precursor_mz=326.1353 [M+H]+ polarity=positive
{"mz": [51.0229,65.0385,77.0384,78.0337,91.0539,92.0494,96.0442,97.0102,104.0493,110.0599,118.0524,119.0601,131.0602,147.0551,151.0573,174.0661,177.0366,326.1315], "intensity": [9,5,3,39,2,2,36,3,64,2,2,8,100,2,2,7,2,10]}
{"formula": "C15H23N3OS2", "fragments": "97.0102 C5H5S+, 65.0385 C5H5+, 51.0229 C4H3+", "smiles": "CCc1c(C(=O)NNC(=S)NC2CCCCC2)csc1C", "name": "N-cyclohexyl-2-[(4-ethyl-5-methyl-3-thienyl)carbonyl]hydrazinecarbothioamide", "instrument": "Orbitrap ID-X, MSn scans merged into one pseudo-MS2", "collision_energy": "stepped or merged NCE 20/30/40/60"}
